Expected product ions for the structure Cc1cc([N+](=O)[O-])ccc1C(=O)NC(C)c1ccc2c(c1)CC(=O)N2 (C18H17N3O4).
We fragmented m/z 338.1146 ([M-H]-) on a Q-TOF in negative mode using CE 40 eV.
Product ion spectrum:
(158.0609 100.0) "C10H8NO-"|(136.0403 67.9) "C7H6NO2-"|(132.0449 14.9) "C8H6NO-"|(306.0889 8.3) "C17H12N3O3-"|(276.0907 8.2) "C17H12N2O2-"|(157.0532 5.5) "C10H7NO-"|(106.0423 3.0)
CCS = 186.0
